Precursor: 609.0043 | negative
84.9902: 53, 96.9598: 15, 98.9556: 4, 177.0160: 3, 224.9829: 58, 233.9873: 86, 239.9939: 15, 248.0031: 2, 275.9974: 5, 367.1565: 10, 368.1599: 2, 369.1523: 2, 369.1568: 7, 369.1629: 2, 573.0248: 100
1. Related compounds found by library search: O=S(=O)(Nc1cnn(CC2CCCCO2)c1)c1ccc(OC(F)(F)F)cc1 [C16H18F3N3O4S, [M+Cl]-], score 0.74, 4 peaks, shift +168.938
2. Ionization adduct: [M+Cl]-
3. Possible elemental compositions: C24H19Cl2F3N2O5S (+0.9 ppm), C36H12ClFN2OS (+1.1 ppm), C29H20ClN2O3PS2 (+1.3 ppm); 477 CHNOPSFCl formulas within 5 ppm
4. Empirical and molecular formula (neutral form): C24H19Cl2F3N2O5S
5. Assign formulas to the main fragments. 573.0248 C24H18Cl2F3N2O5S-; 96.9598 HO4S-; 84.9902 CF3O-
6. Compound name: Anticancer agent 7
7. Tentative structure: O=S(=O)(NC1COCC(n2c3ccc(Cl)cc3c3cc(Cl)ccc32)C1O)c1ccc(OC(F)(F)F)cc1
8. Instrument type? Orbitrap ID-X, MSn scans merged into one pseudo-MS2
9. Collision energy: NCE 15/20/40/60 merged
